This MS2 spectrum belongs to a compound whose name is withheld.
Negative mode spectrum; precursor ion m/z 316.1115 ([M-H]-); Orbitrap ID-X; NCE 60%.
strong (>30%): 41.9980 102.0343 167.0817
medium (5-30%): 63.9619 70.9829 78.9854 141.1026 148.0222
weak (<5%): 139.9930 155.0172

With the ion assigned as [M-H]-, the free molecule has mass 316.1115 + 1.0073 = 317.1188.
Of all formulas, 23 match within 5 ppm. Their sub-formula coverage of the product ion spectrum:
C13H17F2N3O4 +0.2 ppm, 77%
C9H16FN9OS +1.6 ppm, 90%
C16H19N3O2S -3.2 ppm, 100%
C16H16FN3O3 +3.8 ppm, 79%
C8H21ClFN7OS -4.1 ppm, 65%
Note: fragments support C16H19N3O2S best. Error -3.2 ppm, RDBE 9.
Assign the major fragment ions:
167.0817 C8H11N2O2-, loss of C8H7NS
148.0222 C8H6NS-, loss of C8H12N2O2
141.1026 C7H13N2O-, loss of C9H5NOS
41.9980 CNO-, loss of C15H18N2OS; cyanate
The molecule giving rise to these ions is NC(=O)C1CCCCC1NC(=O)Cc1nsc2ccccc12 (C16H19N3O2S).
